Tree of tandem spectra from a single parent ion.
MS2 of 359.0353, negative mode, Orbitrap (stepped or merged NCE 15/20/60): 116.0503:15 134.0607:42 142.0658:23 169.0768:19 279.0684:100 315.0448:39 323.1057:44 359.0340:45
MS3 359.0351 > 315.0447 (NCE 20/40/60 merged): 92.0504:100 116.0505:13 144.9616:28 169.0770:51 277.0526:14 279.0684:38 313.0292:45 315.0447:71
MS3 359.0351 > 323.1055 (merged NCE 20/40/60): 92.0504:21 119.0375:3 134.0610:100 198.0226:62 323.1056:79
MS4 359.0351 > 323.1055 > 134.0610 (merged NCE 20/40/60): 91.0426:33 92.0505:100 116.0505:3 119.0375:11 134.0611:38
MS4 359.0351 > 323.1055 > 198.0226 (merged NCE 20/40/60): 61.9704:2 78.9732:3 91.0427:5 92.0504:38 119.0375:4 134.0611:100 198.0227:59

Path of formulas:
C18H13Cl2N2O2- -(CO2)-> C17H13Cl2N2-
Precursor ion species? [M-H]-. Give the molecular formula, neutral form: C18H14Cl2N2O2. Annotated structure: O=C(O)C1Cc2c([nH]c3ccccc23)C(c2ccc(Cl)cc2Cl)N1. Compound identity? GNF-Pf-4188.
